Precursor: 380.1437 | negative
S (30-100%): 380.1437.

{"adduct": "[M-H]-", "formula": "C21H23N3O2S", "instrument": "Orbitrap ID-X", "collision_energy": "NCE 20%"}
